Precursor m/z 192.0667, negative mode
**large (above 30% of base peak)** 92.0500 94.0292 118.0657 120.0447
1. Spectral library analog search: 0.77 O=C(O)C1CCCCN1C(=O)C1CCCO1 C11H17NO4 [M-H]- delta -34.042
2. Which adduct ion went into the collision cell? [M-H]-
3. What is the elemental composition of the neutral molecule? C10H11NO3
4. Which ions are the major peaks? 118.0657 C8H8N-, 94.0292 C5H4NO-, 92.0500 C6H6N-
5. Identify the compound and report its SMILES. O=C(O)c1ccnc(C2CCCO2)c1
6. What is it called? 2-(Oxolan-2-yl)pyridine-4-carboxylic acid
7. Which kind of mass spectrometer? Orbitrap ID-X
8. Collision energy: NCE 60%
